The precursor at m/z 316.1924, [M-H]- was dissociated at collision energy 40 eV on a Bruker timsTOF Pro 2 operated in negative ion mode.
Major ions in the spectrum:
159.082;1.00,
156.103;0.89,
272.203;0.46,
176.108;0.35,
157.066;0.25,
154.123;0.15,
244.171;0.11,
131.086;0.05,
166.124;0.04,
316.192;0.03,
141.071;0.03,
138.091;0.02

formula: C19H27NO3
smiles: Cc1ccc(CCC(=O)N2CCCC(CC(=O)O)CC2)c(C)c1
